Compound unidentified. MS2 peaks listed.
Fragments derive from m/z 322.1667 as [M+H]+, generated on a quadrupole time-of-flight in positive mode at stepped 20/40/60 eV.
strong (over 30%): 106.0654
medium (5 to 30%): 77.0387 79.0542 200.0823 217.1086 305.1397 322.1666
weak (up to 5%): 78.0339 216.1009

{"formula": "C18H19N5O", "groups": "amide; aniline nitrogen; benzene ring; pyridine; pyrazole", "smiles": "Cc1cnn(-c2ccc(C(N)=O)cc2NCc2cccnc2C)c1", "name": "4-(4-methyl-1H-pyrazol-1-yl)-3-{[(2-methylpyridin-3-yl)methyl]amino}benzamide"}
